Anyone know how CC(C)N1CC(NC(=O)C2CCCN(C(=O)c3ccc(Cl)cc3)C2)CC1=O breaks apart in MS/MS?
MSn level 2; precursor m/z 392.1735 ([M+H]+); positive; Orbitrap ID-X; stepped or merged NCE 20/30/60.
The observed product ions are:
84.044(302),126.091(506),129.010(56),138.994(1000),222.068(71),236.176(95),250.063(378),267.090(147),392.174(180)
